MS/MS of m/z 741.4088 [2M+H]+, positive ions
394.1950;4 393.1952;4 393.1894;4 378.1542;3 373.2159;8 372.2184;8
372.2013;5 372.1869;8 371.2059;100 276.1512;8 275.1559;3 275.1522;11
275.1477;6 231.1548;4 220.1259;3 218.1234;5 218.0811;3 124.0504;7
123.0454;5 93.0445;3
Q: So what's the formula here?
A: C20H26N4O3
Q: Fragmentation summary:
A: 371.2059 C20H27N4O3+; 275.1522 C14H19N4O2+; 218.0811 C12H12NO3+; 123.0454 C7H7O2+; 93.0445 C5H5N2+
Q: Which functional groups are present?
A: amide; furan; pyrimidine
Q: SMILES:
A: CC(=O)N(Cc1cncnc1)C1CCCN(C(=O)c2oc(C)cc2C)CC1
Q: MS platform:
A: Bruker timsTOF Pro 2
Q: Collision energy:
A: 20/40/60 eV combined
